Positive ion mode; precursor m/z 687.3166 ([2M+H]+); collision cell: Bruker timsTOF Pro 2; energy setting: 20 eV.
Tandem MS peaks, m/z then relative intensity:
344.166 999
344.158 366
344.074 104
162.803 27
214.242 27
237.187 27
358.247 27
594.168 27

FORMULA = C18H21N3O4
RDBE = 10
